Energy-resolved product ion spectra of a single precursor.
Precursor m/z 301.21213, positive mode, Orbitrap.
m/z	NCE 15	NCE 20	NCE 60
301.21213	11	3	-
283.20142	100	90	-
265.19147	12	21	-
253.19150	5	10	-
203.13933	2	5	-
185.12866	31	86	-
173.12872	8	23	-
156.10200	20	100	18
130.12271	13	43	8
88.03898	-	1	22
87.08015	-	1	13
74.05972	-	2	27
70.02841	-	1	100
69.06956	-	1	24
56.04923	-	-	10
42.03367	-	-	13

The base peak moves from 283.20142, C15H27N2O3+, at the lowest energy to 70.02841, C3H4NO+, at the highest.
Ion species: [M+H]+. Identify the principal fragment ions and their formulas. 283.20142 C15H27N2O3+, 265.19147 C15H25N2O2+, 185.12866 C9H17N2O2+, 173.12872 C8H17N2O2+, 156.10200 C8H14NO2+, 130.12271 C7H16NO+, 88.03898 C3H6NO2+, 87.08015 C5H11O+. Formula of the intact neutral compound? C15H28N2O4. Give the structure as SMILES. CC(C)C1CN(C(=O)NCCC2(O)CCOCC2)CCO1.
